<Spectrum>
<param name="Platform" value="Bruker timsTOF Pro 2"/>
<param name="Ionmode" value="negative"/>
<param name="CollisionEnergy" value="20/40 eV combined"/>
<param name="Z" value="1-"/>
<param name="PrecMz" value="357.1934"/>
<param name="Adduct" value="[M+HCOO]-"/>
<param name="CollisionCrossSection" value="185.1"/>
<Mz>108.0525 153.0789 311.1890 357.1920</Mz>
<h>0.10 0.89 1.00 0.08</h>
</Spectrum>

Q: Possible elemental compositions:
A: C18H24N4O (+0.6 ppm), C8H25FN10S (-5.3 ppm), C13H30FN2O3P (-8.4 ppm); 21 CHNOPSFCl formulas within 10 ppm
Q: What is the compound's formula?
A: C18H24N4O
Q: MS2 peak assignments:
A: 311.1890 C18H23N4O-, 153.0789 C6H9N4O-
Q: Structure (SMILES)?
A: c1cc(CNC(=O)NC2(Cc3ccccc3)CCCC2)n(C)n1
